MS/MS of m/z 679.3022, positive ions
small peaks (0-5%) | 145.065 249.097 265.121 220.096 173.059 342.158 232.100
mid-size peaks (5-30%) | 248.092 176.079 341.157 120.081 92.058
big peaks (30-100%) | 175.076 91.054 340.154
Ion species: [2M+H]+
Predicted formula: C20H21NO4
Connectivity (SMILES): O=C(O)CN(Cc1ccccc1)C(=O)c1cccc(C2CCOC2)c1
What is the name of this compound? 2-{N-benzyl-1-[3-(oxolan-3-yl)phenyl]formamido}acetic acid
Instrument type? Bruker timsTOF Pro 2
CE: 40 eV
CCS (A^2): 257.7
